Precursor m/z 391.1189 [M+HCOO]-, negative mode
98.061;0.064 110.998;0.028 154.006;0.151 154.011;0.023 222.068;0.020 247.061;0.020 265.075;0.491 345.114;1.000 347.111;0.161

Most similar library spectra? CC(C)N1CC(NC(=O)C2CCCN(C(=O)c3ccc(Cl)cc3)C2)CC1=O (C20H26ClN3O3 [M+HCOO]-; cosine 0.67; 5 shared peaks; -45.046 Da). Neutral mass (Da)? 346.1197. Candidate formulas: C17H19ClN4O2 (+3.0 ppm), C20H23FS2 (-5.3 ppm), C16H23ClO6 (+6.9 ppm), C13H25F2O4PS (+8.0 ppm), C10H24ClFN6S2 (+8.8 ppm); 87 CHNOPSFCl formulas within 10 ppm. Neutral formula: C17H19ClN4O2. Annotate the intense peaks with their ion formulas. 345.114 C17H18ClN4O2-; 265.075 C13H14ClN2O2-; 154.006 C7H5ClNO-. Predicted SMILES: O=C(NCc1ncc[nH]1)C1CCCN(C(=O)c2ccc(Cl)cc2)C1. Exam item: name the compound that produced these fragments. 1-(4-chlorobenzoyl)-N-[(1H-imidazol-2-yl)methyl]piperidine-3-carboxamide. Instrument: Bruker timsTOF Pro 2. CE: 20/40/60 eV combined. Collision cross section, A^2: 189.3.
